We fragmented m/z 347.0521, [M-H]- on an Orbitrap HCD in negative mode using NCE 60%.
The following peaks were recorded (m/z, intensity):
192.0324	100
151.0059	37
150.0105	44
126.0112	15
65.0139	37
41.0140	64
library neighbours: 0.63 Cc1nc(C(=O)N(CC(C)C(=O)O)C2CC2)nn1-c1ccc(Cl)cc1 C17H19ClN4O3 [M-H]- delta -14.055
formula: C16H11ClF2N4O
precursor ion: C16H10ClF2N4O-
groups: amide, benzene ring, aryl fluoride, aryl chloride
smiles: Cc1nc(C(=O)Nc2cc(F)cc(F)c2)nn1-c1cccc(Cl)c1
